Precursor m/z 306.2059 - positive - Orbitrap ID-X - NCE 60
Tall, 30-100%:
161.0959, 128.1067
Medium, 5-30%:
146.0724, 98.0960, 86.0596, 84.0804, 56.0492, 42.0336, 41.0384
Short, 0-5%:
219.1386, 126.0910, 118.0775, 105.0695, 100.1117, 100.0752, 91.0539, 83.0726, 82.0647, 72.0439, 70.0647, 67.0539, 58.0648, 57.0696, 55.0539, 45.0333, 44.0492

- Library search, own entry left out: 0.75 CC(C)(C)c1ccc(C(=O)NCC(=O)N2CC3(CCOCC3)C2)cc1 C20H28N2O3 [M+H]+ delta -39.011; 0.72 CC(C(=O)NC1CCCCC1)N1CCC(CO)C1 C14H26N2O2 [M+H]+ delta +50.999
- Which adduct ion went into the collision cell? [M+H]+
- Composition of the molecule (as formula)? C18H27NO3
- Precursor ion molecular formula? C18H28NO3+
- Key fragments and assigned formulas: 161.0959 C11H13O+, 146.0724 C10H10O+, 128.1067 C7H14NO+, 86.0596 C4H8NO+, 84.0804 C5H10N+, 56.0492 C3H6N+, 42.0336 C2H4N+, 41.0384 C3H5+
- Which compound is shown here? 1-(morpholin-4-yl)propan-2-yl 4-tert-butylbenzoate
- Connectivity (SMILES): CC(CN1CCOCC1)OC(=O)c1ccc(C(C)(C)C)cc1
